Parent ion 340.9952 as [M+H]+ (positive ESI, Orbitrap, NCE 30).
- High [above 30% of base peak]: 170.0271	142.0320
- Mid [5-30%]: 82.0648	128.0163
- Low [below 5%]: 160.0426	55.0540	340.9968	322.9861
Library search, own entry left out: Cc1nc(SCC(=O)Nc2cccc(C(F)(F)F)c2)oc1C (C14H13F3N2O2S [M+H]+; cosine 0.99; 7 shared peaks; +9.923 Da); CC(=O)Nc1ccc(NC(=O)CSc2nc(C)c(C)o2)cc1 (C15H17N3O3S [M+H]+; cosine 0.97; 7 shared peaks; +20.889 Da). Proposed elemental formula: C13H13BrN2O2S. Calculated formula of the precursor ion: C13H14BrN2O2S+. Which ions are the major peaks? 170.0271 C7H8NO2S+, 142.0320 C6H8NOS+, 128.0163 C5H6NOS+. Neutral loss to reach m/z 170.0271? C6H6BrN. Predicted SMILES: n1c(SCC(=O)Nc2ccccc2Br)oc(C)c1C.
